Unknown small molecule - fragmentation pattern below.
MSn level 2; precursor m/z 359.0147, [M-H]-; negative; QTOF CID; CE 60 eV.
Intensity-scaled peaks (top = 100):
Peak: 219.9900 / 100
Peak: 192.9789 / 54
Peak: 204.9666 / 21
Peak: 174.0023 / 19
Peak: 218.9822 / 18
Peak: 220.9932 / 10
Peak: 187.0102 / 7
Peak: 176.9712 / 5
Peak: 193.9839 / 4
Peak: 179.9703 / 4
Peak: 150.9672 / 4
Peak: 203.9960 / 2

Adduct [M-H]- -> M = 359.0147 + 1.0073 = 360.0220 Da
Mass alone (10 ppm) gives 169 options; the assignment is C14H11F3N2O2S2, error +1.6 ppm, RDBE 9.
Observed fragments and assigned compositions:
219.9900 C10H6NOS2-, loss of C4H4F3NO
204.9666 C9H3NOS2-, loss of C5H7F3NO
176.9712 C8H3NS2-, loss of C6H7F3NO2
Identified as Cc1nc2c(cc(OCC(=O)NCC(F)(F)F)c3ccsc32)s1 (molecular formula C14H11F3N2O2S2).
